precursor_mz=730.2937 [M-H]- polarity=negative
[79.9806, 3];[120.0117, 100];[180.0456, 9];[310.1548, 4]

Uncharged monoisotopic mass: 731.3000. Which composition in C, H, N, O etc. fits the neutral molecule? C35H46FN5O9S. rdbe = 15. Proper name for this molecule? Danoprevir. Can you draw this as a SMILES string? CC(C)(C)OC(=O)NC1CCCCCC=CC2CC2(C(=O)NS(=O)(=O)C2CC2)NC(=O)C2CC(OC(=O)N3Cc4cccc(F)c4C3)CN2C1=O. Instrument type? Orbitrap ID-X. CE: NCE 30.
